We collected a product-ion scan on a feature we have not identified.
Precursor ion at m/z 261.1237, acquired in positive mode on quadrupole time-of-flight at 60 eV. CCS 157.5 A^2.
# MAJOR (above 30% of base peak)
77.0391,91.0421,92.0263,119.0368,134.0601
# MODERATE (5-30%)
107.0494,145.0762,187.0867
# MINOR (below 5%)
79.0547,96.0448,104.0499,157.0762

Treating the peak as [M+H]+ leaves a neutral of 261.1237 - 1.0073 = 260.1164 Da.
Within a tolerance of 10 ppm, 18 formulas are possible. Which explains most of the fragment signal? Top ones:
C14H16N2O3 +1.3 ppm, 100%
C7H16N8OS -1.4 ppm, 66%
C9H17ClN6O +4.6 ppm, 51%
C8H17N6O2P +5.2 ppm, 100%
C7H13FN8O2 +7.2 ppm, 100%
Coverage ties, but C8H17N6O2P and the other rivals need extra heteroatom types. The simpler C14H16N2O3 is right (+1.3 ppm; RDBE 8).
Fragment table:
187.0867 C11H11N2O+, loss of C3H6O2 (methyl acetate or propionic acid)
145.0762 C9H9N2+, loss of C5H8O3
107.0494 C7H7O+, loss of C7H10N2O2
92.0263 C6H4O+, loss of C8H13N2O2
77.0391 C6H5+, loss of C8H12N2O3; phenyl
Fragmentation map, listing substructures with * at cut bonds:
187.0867 *Cc1cc(=O)[nH]c(-c2cccc(*)c2)n1
107.0494 *c1cccc(OC)c1
92.0263 *Oc1cccc(*)c1
77.0391 *c1cccc(*)c1
Final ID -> COCCc1cc(=O)[nH]c(-c2cccc(OC)c2)n1 | C14H16N2O3
